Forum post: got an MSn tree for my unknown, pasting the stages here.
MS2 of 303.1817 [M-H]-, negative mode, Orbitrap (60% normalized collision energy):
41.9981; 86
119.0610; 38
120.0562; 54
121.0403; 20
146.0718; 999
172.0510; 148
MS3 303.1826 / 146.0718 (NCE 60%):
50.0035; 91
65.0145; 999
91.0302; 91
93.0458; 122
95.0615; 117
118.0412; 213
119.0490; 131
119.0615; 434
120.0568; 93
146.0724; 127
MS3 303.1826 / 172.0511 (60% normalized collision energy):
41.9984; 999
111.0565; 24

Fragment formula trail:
C16H23N4O2-, minus C8H15NO2 gives C8H8N3-
C16H23N4O2-, minus C7H17NO gives C9H6N3O-
FORMULA	C16H24N4O2
SMILES	CCCN(CC(C)(C)O)C(=O)Nc1ccn2cc(C)nc2c1
